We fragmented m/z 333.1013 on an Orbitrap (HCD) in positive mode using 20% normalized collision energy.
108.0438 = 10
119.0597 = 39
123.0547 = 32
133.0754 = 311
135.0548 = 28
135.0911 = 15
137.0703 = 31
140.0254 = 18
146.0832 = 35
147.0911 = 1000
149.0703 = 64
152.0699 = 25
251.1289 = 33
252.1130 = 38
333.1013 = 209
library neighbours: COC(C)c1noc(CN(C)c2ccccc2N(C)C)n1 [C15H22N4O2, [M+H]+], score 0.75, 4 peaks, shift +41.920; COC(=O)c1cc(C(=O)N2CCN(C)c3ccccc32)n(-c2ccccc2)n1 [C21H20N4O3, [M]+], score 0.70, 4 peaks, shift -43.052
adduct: [M+H]+
candidate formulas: C15H16N4O3S (-0.9 ppm), C14H24Cl2F2S (-1.1 ppm), C12H17FN4O4S (-4.3 ppm); 38 CHNOPSFCl formulas within 5 ppm
formula: C15H16N4O3S
precursor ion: C15H17N4O3S+
rdbe: 10
groups: amide; aniline nitrogen; sulfonamide; benzene ring; pyridine
smiles: CN1c2ccccc2N(CCNC(=O)c2ccccn2)S1(=O)=O
